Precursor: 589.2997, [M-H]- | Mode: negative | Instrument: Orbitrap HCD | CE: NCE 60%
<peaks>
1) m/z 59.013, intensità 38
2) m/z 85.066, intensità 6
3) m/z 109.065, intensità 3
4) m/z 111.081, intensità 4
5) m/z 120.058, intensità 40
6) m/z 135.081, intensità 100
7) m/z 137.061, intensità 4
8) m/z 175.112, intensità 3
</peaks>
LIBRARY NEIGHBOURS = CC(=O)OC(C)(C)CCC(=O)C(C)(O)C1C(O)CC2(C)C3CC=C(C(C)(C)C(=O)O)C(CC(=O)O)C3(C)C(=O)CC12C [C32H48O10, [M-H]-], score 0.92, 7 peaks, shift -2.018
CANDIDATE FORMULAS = C26H42ClF3N8O2 (-0.3 ppm), C30H49Cl2F5O (-1.8 ppm), C32H46O10 (-3.6 ppm); 193 CHNOPSFCl formulas within 5 ppm
FORMULA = C32H46O10
FRAGMENTS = 175.112 C12H15O-; 137.061 C8H9O2-; 135.081 C9H11O-; 120.058 C8H8O-; 111.081 C7H11O-; 109.065 C7H9O-; 85.066 C5H9O-; 59.013 C2H3O2-
DIAGNOSTIC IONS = 59.013 = acetate or sugar cross-ring ion
CLASS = Lipids and lipid-like molecules > Prenol lipids > Triterpenoids
SMILES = CC(=O)OC(C)(C)C=CC(=O)C(C)(O)C1C(O)CC2(C)C3CC=C(C(C)(C)C(=O)O)C(CC(=O)O)C3(C)C(=O)CC12C
